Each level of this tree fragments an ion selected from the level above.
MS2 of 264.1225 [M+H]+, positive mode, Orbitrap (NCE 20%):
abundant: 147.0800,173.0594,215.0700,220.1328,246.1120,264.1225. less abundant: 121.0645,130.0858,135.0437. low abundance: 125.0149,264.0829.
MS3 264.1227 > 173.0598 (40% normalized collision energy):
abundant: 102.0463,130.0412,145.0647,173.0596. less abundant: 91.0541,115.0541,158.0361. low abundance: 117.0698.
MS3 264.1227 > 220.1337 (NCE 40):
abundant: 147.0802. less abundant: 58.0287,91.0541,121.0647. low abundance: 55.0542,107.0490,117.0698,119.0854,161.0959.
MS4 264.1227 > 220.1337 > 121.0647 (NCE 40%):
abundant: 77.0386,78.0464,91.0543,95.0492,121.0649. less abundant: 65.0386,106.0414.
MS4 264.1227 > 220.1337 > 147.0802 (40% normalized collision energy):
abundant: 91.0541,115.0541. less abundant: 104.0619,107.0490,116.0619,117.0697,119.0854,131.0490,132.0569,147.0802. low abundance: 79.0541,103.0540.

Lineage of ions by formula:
C14H18NO4+ -(C3H9NO2)-> C11H9O2+
C14H18NO4+ -(CO2)-> C13H18NO2+ -(C5H9NO)-> C8H9O+
C14H18NO4+ -(CO2)-> C13H18NO2+ -(C3H7NO)-> C10H11O+
What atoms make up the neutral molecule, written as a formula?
C14H17NO4
SMILES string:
COc1ccc(C2C(C(=O)O)CCC(=O)N2C)cc1
